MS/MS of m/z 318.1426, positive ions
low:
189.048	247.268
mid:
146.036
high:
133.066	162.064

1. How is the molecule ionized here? [M+Na]+
2. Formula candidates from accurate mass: C14H21N3O4 (+0.6 ppm), C9H22ClN7O2 (+3.5 ppm), C12H18FN7O (-7.8 ppm), C10H17N9O2 (+9.7 ppm); 19 CHNOPSFCl formulas within 10 ppm
3. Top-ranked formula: C14H21N3O4
4. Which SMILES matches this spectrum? Cc1noc(C2C(C)OCCN2C(=O)COCC2CC2)n1
5. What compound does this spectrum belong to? 2-(cyclopropylmethoxy)-1-[(2R,3S)-2-methyl-3-(3-methyl-1,2,4-oxadiazol-5-yl)morpholin-4-yl]ethan-1-one
6. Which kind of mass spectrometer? Bruker timsTOF Pro 2
7. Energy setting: 60 eV
8. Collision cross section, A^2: 181.0
